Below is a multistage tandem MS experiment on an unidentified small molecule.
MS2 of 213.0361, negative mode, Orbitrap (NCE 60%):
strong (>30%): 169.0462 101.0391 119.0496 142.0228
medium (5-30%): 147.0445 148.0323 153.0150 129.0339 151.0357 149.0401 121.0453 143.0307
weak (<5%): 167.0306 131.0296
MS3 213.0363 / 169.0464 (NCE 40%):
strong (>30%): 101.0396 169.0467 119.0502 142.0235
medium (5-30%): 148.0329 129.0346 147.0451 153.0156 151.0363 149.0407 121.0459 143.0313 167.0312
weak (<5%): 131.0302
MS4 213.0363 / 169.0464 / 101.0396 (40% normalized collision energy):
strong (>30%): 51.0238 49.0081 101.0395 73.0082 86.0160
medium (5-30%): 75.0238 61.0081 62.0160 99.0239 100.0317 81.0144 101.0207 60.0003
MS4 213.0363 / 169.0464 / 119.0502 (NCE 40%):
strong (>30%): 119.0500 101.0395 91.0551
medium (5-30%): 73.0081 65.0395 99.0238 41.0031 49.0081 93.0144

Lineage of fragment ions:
C10H7F2O3-, minus CO2 gives C9H7F2O-, minus CF2 gives C8H7O-
Which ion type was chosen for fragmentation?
[M-H]-
Top-ranked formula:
C10H8F2O3
In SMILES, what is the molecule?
O=C(O)C1COc2c(F)cc(F)cc2C1
